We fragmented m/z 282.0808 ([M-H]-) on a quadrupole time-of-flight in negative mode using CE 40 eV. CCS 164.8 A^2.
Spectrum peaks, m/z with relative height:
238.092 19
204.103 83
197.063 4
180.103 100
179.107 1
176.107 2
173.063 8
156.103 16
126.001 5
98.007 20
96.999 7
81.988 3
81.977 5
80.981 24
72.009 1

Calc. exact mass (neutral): 283.0878. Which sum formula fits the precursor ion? C13H16NO4S-. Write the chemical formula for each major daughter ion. 238.092 C12H16NO2S-, 156.103 C8H14NO2-, 98.007 C4H4NS-, 96.999 C4H3NS-, 80.981 C4HS-. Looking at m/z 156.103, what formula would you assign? C8H14NO2-. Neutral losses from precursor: CO2 (carbon dioxide) to 238.092. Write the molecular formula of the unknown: C13H17NO4S. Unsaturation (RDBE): 6. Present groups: carboxylic acid; amide; thiophene. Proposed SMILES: CC(C)C1CCOC1C(=O)Nc1cc(C(=O)O)cs1.
